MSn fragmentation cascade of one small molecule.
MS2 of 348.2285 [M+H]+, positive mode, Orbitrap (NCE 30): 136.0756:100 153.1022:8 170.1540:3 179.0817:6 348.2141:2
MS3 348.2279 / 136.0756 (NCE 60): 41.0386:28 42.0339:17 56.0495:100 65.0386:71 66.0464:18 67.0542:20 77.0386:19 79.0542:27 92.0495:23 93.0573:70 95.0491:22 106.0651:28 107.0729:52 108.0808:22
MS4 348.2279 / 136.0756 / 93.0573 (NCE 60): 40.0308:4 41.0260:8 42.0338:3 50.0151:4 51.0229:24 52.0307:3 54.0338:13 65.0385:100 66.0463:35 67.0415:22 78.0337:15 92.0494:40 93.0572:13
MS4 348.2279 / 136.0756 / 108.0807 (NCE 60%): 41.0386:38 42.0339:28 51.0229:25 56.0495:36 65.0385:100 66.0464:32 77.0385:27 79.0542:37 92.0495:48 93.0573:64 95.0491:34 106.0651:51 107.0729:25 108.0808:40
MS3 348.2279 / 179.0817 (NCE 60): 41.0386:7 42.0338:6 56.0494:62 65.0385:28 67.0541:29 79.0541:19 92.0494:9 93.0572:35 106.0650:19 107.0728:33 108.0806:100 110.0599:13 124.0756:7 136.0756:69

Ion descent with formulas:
C19H30N3O3+, minus C11H20N2O2 gives C8H10NO+, minus C2H3O gives C6H7N+
C19H30N3O3+, minus C11H20N2O2 gives C8H10NO+, minus CO gives C7H10N+
C19H30N3O3+, minus C10H19NO gives C9H11N2O2+
formula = C19H29N3O3
smiles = Cc1ccc(CNC(=O)NC2CCC3(CCOCC3)CC2)c(=O)n1C
